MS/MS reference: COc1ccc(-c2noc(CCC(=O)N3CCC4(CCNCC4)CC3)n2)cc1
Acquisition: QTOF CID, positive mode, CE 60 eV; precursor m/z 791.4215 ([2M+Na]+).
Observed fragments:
171.054  0.22, 237.161  0.33, 259.143  0.33, 407.205  1.00
